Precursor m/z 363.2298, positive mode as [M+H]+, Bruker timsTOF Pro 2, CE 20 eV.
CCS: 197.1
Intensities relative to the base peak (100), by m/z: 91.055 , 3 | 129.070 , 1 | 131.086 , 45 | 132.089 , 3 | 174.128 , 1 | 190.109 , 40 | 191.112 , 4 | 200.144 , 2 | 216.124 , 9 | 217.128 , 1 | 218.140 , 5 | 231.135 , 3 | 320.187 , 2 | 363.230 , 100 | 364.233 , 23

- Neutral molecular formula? C21H26N6
- What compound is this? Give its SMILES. Cc1nc(N2CCN(Cc3ccccc3C3CC3)CC2)c2cnn(C)c2n1
